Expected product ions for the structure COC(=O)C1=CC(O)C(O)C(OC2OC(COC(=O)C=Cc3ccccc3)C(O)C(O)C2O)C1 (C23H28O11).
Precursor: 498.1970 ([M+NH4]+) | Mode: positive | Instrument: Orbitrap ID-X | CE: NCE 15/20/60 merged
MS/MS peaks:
293.102 / 65; 275.092 / 9; 149.060 / 22; 131.049 / 100; 127.039 / 2; 103.054 / 28; 97.028 / 4; 85.028 / 3; 81.033 / 6; 69.033 / 3
